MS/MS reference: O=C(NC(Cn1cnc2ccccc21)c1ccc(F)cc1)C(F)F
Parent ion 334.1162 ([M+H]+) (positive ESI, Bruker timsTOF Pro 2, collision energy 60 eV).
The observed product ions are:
MZ | height | Annotation
91.0547 | 23 | C7H7+
101.0389 | 68 | C8H5+
118.0656 | 30 | C8H8N+
119.0609 | 100 | C7H7N2+
121.0451 | 42 | C8H6F+
136.0560 | 18 | C8H7FN+
137.0640 | 33 | C8H8FN+
138.0714 | 28 | C8H9FN+
